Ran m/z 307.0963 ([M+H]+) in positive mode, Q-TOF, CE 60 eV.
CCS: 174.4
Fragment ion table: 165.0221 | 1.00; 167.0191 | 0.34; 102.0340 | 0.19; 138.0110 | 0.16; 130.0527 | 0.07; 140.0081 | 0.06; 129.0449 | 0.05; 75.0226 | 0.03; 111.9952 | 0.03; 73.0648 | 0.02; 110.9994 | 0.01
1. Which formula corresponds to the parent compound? C14H15ClN4O2
2. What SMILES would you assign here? COC(C)(C)c1noc(Cc2c[nH]c3nccc(Cl)c23)n1
